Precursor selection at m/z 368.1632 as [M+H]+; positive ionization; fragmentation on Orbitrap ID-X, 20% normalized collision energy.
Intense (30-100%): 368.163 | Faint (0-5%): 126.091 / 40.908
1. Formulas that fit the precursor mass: C17H25N3O4S (-1.8 ppm), C19H26ClNO4 (+2.4 ppm), C18H26NO5P (+2.9 ppm), C17H31ClFNS2 (-3.1 ppm), C15H24F3N3O2S (+4.9 ppm); 37 CHNOPSFCl formulas within 5 ppm
2. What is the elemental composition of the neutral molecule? C17H25N3O4S
3. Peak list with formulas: 126.091 C7H12NO+
4. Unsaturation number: 7
5. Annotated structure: COc1ccc(S(=O)(=O)N2CC(NC(=O)N3CCC(C)CC3)C2)cc1
